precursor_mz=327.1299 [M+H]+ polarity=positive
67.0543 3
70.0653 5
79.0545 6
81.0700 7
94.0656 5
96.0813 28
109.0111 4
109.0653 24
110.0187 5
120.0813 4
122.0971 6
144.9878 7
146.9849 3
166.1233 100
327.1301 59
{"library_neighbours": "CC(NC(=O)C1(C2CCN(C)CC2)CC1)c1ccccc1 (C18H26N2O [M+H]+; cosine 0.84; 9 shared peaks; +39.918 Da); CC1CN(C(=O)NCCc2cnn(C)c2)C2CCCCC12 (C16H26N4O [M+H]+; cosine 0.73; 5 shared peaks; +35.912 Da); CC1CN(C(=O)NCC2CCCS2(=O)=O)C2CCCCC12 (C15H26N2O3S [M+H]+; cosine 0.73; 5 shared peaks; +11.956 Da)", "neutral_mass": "326.1220", "formula": "C16H23ClN2OS", "groups": "amide, tertiary amine, piperidine, thiophene, aryl chloride", "smiles": "CN1CCC(C2(C(=O)NCCc3ccc(Cl)s3)CC2)CC1", "name": "N-[2-(5-chlorothiophen-2-yl)ethyl]-1-(1-methylpiperidin-4-yl)cyclopropane-1-carboxamide", "instrument": "Bruker timsTOF Pro 2", "collision_energy": "stepped 20/40/60 eV", "ccs": "170.6"}
